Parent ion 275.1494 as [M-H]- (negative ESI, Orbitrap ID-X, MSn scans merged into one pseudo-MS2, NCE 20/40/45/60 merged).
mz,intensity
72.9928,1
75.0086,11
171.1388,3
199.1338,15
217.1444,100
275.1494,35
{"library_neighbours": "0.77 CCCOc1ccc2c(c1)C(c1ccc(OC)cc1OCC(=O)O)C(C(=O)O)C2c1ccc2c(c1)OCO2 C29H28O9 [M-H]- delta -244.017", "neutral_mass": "276.1573", "formula": "C13H24O6", "precursor_ion": "C13H23O6-", "fragments": "217.1444 C11H21O4-, 199.1338 C11H19O3-, 75.0086 C2H3O3-", "rdbe": "2", "smiles": "O=C(O)COCCCCCCCCCOCC(=O)O"}
